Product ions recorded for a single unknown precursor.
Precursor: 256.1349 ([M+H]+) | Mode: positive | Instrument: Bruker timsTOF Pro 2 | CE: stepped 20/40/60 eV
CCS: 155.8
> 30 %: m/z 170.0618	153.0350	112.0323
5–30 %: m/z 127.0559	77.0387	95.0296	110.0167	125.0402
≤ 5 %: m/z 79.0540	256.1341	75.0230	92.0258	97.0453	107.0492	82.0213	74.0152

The [M+H]+ assignment implies a neutral mass of 256.1349 - 1.0073 = 255.1276 Da.
10 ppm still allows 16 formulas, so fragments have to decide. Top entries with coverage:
C13H18FNO3 +2.2 ppm, 100%
C9H17N7S +4.0 ppm, 79%
C16H17NO2 +6.6 ppm, 95%
C6H15F2N7O2 +8.2 ppm, 88%
In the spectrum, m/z 95.0296 is attributed to C6H4F+ from C13H18FNO3, which C16H17NO2 cannot reproduce.
Going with C13H18FNO3 here - most fragments fit it, +2.2 ppm off, RDBE 5.
Diagnostic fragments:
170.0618 C8H9FNO2+, loss of C5H10O
153.0350 C8H6FO2+, loss of C5H13NO
127.0559 C7H8FO+, loss of C6H11NO2
125.0402 C7H6FO+, loss of C6H13NO2
112.0323 C6H5FO+, loss of C7H14NO2
110.0167 C6H3FO+, loss of C7H16NO2
95.0296 C6H4F+, loss of C7H15NO3
77.0387 C6H5+, loss of C7H14FNO3; phenyl
Assign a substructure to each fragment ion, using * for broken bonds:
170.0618 *NC(=O)c1cccc(OC)c1F
153.0350 *C(=O)c1cccc(OC)c1F
127.0559 *c1cccc(OC)c1F
125.0402 *c1cccc(OC)c1F
Solution: 2-fluoro-N-(1-hydroxy-2-methylbutan-2-yl)-3-methoxybenzamide (C13H18FNO3), SMILES CCC(C)(CO)NC(=O)c1cccc(OC)c1F.
